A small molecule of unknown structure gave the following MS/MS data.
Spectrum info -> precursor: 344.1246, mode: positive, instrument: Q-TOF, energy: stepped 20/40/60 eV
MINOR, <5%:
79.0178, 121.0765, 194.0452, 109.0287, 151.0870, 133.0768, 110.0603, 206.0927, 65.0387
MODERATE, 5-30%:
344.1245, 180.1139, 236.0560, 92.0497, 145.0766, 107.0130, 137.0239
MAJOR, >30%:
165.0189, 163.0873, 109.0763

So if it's [M+H]+, the molecule itself is 344.1246 - 1.0073 = 343.1173 Da.
Candidates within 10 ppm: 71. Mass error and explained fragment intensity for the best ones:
C17H17N3O5 +1.5 ppm, 100%
C14H18FN3O6 -1.9 ppm, 100%
C15H19F2N3O2S +2.1 ppm, 100%
C11H18N7O4P +4.5 ppm, 93%
C10H14FN9O4 +6.0 ppm, 93%
Parsimony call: C17H17N3O5 (+1.5 ppm, RDBE 11) beats C14H18FN3O6, which covers the fragments equally but needs more heteroatom kinds.
Product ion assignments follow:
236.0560 C11H10NO5+, loss of C6H8N2
180.1139 C9H14N3O+, loss of C8H4O4
165.0189 C8H5O4+, loss of C9H13N3O
163.0873 C9H11N2O+, loss of C8H7NO4
145.0766 C9H9N2+, loss of C8H9NO5
137.0239 C7H5O3+, loss of C10H13N3O2
109.0763 C6H9N2+, loss of C11H9NO5
107.0130 C6H3O2+, loss of C11H15N3O3
92.0497 C6H6N+, loss of C11H12N2O5
Which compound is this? 3-[(6-hydroxy-1,3-dioxaindan-5-yl)formamido]-N-(6-methylpyridin-2-yl)propanamide, C17H17N3O5, SMILES Cc1cccc(NC(=O)CCNC(=O)c2cc3c(cc2O)OCO3)n1.
